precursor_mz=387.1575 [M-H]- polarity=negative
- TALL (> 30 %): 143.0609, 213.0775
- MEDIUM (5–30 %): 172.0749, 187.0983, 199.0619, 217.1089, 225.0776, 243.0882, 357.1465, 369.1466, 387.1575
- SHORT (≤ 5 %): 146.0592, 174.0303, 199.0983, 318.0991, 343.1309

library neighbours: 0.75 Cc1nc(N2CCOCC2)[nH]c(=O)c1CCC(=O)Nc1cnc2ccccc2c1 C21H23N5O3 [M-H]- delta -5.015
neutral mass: 388.1648
candidate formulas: C21H20N6O2 (0.0 ppm), C15H27F3N2O4S (+1.1 ppm), C15H30FO8P (-3.8 ppm), C18H26F2N2O3S (+4.0 ppm); 54 CHNOPSFCl formulas within 5 ppm
formula: C21H20N6O2
precursor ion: C21H19N6O2-
fragments: 357.1465 C20H17N6O-, 243.0882 C12H11N4O2-, 225.0776 C12H9N4O-, 213.0775 C11H9N4O-, 143.0609 C9H7N2-
groups: amide; benzene ring; morpholine; imidazole; pyrazole
smiles: O=C(Nc1ccc2nc(N3CCOCC3)[nH]c2c1)c1cn[nH]c1-c1ccccc1
instrument: Orbitrap ID-X
collision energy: NCE 45%
